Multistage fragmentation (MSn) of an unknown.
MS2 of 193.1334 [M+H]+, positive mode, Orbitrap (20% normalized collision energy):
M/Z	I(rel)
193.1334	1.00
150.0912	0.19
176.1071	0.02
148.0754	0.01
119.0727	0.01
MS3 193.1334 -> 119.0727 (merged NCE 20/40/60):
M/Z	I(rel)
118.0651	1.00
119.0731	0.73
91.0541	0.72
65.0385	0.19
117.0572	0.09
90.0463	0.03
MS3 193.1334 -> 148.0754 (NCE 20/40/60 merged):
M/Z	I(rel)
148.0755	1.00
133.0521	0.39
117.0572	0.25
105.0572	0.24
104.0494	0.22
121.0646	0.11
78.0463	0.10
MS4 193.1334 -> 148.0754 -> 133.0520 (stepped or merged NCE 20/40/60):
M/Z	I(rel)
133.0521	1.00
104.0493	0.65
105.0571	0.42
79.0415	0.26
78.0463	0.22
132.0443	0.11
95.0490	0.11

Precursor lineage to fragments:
C11H17N2O+ -(C3H8NO)-> C8H9N+
C11H17N2O+ -(C2H7N)-> C9H10NO+ -(CH3)-> C8H7NO+
Formula	C11H16N2O
Smiles	c1cc(OC)cc(N2CCNCC2)c1
Name	1-(3-Methoxyphenyl)piperazine
